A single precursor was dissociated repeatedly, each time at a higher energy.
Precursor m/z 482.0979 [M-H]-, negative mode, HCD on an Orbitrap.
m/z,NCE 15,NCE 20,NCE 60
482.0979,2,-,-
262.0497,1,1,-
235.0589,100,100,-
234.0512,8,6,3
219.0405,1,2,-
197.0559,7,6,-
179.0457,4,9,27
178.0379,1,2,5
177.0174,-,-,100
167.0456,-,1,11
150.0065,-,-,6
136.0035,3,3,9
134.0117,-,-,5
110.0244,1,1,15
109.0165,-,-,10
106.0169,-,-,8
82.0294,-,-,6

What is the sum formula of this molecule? C24H19F2N3O4S. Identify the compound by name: Baloxavir. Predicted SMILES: O=C1c2c(O)c(=O)ccn2N(C2c3ccccc3SCc3c2ccc(F)c3F)C2COCCN12.
